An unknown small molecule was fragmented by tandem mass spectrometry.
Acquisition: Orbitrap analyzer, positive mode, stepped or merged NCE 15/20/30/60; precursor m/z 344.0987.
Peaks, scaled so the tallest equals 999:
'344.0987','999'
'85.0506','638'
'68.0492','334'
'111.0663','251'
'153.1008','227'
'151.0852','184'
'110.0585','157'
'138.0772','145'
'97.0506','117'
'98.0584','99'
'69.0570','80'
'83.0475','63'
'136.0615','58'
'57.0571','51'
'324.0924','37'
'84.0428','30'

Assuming [M+H]+, what neutral mass results? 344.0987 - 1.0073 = 343.0914 Da.
Formula: C13H15F2N5O2S, -0.1 ppm, RDBE 8 (one of 40 candidates at 5 ppm).
Fragment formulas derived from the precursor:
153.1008 C6H11N5+, loss of C7H5F2O2S
151.0852 C6H9N5+, loss of C7H7F2O2S
138.0772 C5H8N5+, loss of C8H8F2O2S
111.0663 C4H7N4+, loss of C9H9F2NO2S
110.0585 C4H6N4+, loss of C9H10F2NO2S
98.0584 C3H6N4+, loss of C10H10F2NO2S
97.0506 C3H5N4+, loss of C10H11F2NO2S
85.0506 C2H5N4+, loss of C11H11F2NO2S
68.0492 C4H6N+, loss of C9H10F2N4O2S
We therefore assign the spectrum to O=S(=O)(c1cccc(C(F)F)c1)N1CCN(c2ncn[nH]2)CC1, a compound of formula C13H15F2N5O2S.
